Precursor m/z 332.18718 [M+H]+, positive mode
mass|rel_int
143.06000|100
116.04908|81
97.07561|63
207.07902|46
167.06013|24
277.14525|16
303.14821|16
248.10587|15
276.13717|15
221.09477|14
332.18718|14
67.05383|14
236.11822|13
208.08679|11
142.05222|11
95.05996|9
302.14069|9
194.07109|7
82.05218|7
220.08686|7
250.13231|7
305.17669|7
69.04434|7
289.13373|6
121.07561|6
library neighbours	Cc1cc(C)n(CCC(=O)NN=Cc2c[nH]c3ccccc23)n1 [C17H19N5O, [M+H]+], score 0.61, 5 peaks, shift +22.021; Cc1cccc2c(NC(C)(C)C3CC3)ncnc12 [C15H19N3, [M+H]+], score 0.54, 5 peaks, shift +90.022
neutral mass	331.1797
formula	C20H21N5
precursor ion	C20H22N5+
fragments	303.14821 C18H17N5+; 236.11822 C15H14N3+; 221.09477 C14H11N3+; 208.08679 C13H10N3+; 207.07902 C13H9N3+; 143.06000 C9H7N2+; 142.05222 C9H6N2+; 97.07561 C5H9N2+
smiles	CCCc1cc(-n2ccnc2CC)n2ncc(-c3ccccc3)c2n1
instrument	Orbitrap ID-X
collision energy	60% (normalized)
